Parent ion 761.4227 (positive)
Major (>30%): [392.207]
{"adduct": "[2M+Na]+", "formula": "C20H27N5O2", "instrument": "Bruker timsTOF Pro 2", "collision_energy": "40 eV", "ccs": "287.1"}
